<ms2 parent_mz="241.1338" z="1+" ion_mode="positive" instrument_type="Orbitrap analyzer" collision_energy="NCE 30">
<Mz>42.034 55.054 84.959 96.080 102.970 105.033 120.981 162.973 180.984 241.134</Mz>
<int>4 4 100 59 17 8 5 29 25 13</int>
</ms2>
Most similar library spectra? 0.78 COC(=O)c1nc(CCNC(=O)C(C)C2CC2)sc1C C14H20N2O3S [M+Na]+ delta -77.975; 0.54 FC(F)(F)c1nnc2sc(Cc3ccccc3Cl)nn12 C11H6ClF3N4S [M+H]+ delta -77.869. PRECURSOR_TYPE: [M+H-H2O]+. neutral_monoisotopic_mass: 258.1368. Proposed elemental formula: C15H18N2O2.
